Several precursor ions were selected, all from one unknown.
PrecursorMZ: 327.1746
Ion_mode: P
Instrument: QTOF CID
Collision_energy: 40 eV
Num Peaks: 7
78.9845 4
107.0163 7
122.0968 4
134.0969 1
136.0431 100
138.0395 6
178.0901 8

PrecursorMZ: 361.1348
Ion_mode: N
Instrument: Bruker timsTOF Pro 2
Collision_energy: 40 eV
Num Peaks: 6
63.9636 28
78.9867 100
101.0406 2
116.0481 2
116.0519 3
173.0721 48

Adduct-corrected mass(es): 326.1673 from 327.1746 as [M+H]+, 326.1654 from 361.1348 as [M+Cl]-.
- Which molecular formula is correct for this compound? C16H26N2O3S
- Which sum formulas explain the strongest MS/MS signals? from the [M+Cl]- precursor, 173.0721 C10H9N2O-, 78.9867 CH3O2S-, 63.9636 O2S-
- Structure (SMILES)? CCc1cccc(NC(=O)CN(CCS(C)(=O)=O)C(C)C)c1
